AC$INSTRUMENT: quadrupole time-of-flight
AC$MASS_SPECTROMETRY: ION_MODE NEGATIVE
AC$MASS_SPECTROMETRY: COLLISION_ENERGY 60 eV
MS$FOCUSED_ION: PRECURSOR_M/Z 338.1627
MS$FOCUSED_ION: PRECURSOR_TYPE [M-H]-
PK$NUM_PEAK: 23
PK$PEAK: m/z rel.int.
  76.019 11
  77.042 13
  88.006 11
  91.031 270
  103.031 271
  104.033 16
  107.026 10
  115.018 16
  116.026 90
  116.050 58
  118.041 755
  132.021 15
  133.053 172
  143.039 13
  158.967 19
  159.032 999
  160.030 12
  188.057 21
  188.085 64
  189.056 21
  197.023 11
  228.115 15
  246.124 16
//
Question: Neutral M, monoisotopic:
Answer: 339.1695
Question: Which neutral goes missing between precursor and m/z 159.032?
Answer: C11H17NO
Question: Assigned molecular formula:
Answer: C18H21N5O2
Question: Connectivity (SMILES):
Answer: CC(C)(O)CN(Cc1ccccc1)C(=O)Nc1nnc2ccccn12
Question: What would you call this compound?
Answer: 1-benzyl-1-(2-hydroxy-2-methylpropyl)-3-{[1,2,4]triazolo[4,3-a]pyridin-3-yl}urea
